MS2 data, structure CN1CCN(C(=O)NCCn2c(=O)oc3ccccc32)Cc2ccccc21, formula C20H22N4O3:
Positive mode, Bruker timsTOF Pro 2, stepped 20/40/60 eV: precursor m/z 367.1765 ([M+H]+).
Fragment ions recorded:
- HIGH: 163.1236, 146.0963
- MID: 189.1026, 162.0553, 134.0968, 132.0809, 131.0726, 120.0812
CCS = 179.7
